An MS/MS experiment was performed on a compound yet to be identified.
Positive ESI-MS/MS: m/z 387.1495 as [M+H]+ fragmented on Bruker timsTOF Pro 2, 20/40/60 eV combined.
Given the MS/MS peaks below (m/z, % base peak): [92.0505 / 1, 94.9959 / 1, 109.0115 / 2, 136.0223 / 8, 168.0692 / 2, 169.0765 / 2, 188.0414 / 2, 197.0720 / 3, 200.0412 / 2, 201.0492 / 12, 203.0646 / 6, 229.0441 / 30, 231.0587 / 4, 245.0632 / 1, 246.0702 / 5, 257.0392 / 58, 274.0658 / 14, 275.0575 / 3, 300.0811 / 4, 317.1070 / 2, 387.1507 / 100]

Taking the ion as [M+H]+, the neutral mass is 387.1495 - 1.0073 = 386.1422 Da.
We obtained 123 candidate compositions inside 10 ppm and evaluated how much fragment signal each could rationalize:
C12H22N10OS2 +0.7 ppm, 76%
C10H24FN8O3PS +2.2 ppm, 95%
C13H21F3N4O6 +2.3 ppm, 84%
C19H22N4O3S +2.5 ppm, 98%
Fragment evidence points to C19H22N4O3S; deviation +2.5 ppm, 11 rings plus double bonds.
Formulas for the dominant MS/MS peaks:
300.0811 C15H14N3O2S+, loss of C4H9NO
274.0658 C13H12N3O2S+, loss of C6H11NO
257.0392 C13H9N2O2S+, loss of C6H14N2O
246.0702 C12H12N3OS+, loss of C7H11NO2
231.0587 C12H11N2OS+, loss of C7H12N2O2
229.0441 C12H9N2OS+, loss of C7H14N2O2
203.0646 C11H11N2S+, loss of C8H12N2O3
201.0492 C11H9N2S+, loss of C8H14N2O3
Bond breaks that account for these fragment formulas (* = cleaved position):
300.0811 *CCNC(=O)c1sc2nc(-c3ccco3)nc(C)c2c1C
274.0658 *NC(=O)c1sc2nc(-c3ccco3)nc(C)c2c1C
257.0392 *C(=O)c1sc2nc(-c3ccco3)nc(C)c2c1C
231.0587 *c1sc2nc(-c3ccco3)nc(C)c2c1C
Our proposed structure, Cc1nc(-c2ccco2)nc2sc(C(=O)NCCNC(=O)C(C)C)c(C)c12, matches the formula C19H22N4O3S.
